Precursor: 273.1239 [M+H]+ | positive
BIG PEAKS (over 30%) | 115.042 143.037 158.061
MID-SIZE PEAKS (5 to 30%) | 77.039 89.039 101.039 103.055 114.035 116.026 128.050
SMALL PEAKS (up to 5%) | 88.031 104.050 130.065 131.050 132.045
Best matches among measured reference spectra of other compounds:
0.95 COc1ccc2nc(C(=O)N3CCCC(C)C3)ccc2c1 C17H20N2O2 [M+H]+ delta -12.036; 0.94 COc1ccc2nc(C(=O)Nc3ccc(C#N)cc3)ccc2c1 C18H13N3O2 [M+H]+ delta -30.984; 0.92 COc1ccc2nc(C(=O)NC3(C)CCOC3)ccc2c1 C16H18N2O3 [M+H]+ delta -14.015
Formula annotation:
C15H16N2O3
Formula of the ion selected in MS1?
C15H17N2O3+
Top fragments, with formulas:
158.061 C10H8NO+, 143.037 C9H5NO+, 130.065 C9H8N+, 128.050 C9H6N+, 115.042 C8H5N+, 114.035 C8H4N+, 77.039 C6H5+
List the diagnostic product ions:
77.039 = phenyl
Translate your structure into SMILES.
COc1ccc2nc(C(=O)NC3CC(O)C3)ccc2c1
Instrument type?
Bruker timsTOF Pro 2
CE:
60 eV
CCS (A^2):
165.4
